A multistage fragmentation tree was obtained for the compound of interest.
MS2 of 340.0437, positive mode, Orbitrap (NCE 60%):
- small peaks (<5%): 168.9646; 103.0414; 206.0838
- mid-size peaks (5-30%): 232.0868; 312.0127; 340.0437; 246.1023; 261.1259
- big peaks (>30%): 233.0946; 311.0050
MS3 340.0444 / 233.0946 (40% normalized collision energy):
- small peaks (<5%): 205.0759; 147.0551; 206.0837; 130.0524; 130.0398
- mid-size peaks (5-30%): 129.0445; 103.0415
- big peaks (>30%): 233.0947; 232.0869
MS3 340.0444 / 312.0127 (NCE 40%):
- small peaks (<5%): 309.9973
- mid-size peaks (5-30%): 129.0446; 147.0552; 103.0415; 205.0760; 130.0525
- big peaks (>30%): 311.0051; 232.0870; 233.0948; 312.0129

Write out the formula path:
C17H15BrN3+, minus C2H4Br gives C15H11N3+
C17H15BrN3+, minus C2H4 gives C15H11BrN3+
What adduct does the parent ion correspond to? [M+H]+. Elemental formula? C17H14BrN3. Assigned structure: CCn1c2ccccc2n2cc(-c3ccc(Br)cc3)nc12. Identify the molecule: 2-(4-bromophenyl)-9-ethyl-9H-imidazo[1,2-a]benzimidazole.
